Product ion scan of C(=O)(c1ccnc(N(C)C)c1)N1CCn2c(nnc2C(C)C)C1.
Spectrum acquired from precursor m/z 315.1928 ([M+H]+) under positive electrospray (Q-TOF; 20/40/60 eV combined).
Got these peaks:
79.042/6 (C5H5N+); 80.049/5 (C5H6N+); 94.065/53; 121.077/32 (C7H9N2+); 149.072/17 (C8H9N2O+); 165.114/3 (C8H13N4+); 175.087/5 (C10H11N2O+); 315.193/100 (C16H23N6O+)
Collision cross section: 182.7
